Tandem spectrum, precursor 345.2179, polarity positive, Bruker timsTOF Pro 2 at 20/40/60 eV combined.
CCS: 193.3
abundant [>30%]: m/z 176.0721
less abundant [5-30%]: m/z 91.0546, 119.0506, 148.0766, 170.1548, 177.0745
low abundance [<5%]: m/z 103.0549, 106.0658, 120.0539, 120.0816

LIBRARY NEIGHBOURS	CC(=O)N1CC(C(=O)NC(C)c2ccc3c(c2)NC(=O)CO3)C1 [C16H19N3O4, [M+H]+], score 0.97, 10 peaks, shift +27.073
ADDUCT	[M+H]+
NEUTRAL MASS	344.2100
CANDIDATE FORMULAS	C11H30FN6O3P (+1.5 ppm), C20H28N2O3 (+1.8 ppm), C17H32ClF3O (+3.6 ppm), C14H30F2N2O5 (-4.8 ppm); 27 CHNOPSFCl formulas within 10 ppm
FORMULA	C20H28N2O3
PRECURSOR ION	C20H29N2O3+
FRAGMENTS	176.0721 C10H10NO2+; 170.1548 C10H20NO+; 148.0766 C9H10NO+; 119.0506 C8H7O+; 91.0546 C7H7+
SMILES	C1(C)(C)CCC(CC(=O)NC(C)c2ccc3c(c2)NC(=O)CO3)CC1
NAME	2-(4,4-dimethylcyclohexyl)-N-[1-(3-oxo-3,4-dihydro-2H-1,4-benzoxazin-6-yl)ethyl]acetamide
